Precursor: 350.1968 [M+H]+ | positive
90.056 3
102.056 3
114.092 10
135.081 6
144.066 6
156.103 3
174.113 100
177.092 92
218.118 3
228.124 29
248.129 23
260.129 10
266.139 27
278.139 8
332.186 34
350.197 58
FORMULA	C19H27NO5
GROUPS	carboxylic acid; amide; benzene ring
SMILES	Cc1cccc(OCCC(=O)N(CCC(=O)O)C2CCOCC2)c1C
NAME	3-[3-(2,3-dimethylphenoxy)-N-(oxan-4-yl)propanamido]propanoic acid
INSTRUMENT	Bruker timsTOF Pro 2
COLLISION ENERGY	20 eV
CCS	181.7
